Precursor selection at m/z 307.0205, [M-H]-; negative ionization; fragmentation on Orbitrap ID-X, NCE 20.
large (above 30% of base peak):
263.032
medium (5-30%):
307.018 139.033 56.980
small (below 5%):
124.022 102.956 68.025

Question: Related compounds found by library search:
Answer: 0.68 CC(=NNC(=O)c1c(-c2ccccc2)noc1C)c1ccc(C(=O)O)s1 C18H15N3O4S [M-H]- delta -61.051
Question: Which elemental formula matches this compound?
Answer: C13H12N2O3S2
Question: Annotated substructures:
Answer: carboxylic acid, amide, thiophene
Question: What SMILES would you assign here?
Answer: CC(=NNC(=O)Cc1cccs1)c1ccc(C(=O)O)s1
